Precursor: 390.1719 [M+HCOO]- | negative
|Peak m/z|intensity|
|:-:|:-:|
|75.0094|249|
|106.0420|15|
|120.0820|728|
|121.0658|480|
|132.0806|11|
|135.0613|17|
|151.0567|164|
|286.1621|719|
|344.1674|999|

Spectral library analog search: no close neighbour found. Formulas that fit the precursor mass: C20H24FNO3 (-0.9 ppm), C13H21F2N7O2 (+3.5 ppm), C18H23F4NO (+6.1 ppm), C16H28NO5P (+9.2 ppm); 44 CHNOPSFCl formulas within 10 ppm. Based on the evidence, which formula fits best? C20H24FNO3. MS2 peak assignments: 344.1674 C20H23FNO3-; 286.1621 C18H21FNO-; 151.0567 C9H8FO-; 121.0658 C8H9O-; 120.0820 C8H10N-. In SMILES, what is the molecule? Cc1cc(C)cc(OCC(=O)NCC(CO)Cc2ccc(F)cc2)c1. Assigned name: 2-(3,5-dimethylphenoxy)-N-{2-[(4-fluorophenyl)methyl]-3-hydroxypropyl}acetamide. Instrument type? Bruker timsTOF Pro 2. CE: 20/40/60 eV combined. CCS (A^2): 194.1.
